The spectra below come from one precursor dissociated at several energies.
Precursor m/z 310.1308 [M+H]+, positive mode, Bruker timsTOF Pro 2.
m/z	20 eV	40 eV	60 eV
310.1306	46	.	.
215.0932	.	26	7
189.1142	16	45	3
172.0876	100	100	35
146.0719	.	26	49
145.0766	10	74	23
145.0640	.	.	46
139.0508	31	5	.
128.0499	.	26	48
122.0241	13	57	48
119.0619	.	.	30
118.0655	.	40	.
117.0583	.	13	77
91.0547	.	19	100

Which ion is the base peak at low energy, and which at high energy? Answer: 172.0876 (C10H10N3+) and 91.0547 (C7H7+), respectively.
{"fragments": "215.0932 C11H11N4O+; 189.1142 C10H13N4+; 172.0876 C10H10N3+; 146.0719 C8H8N3+; 139.0508 C6H7N2O2+; 128.0499 C9H6N+; 122.0241 C6H4NO2+; 119.0619 C7H7N2+", "formula": "C16H15N5O2", "name": "4-hydroxy-N-{1-[4-(1H-1,2,4-triazol-1-yl)phenyl]ethyl}pyridine-3-carboxamide", "smiles": "CC(NC(=O)c1cnccc1O)c1ccc(-n2cncn2)cc1"}
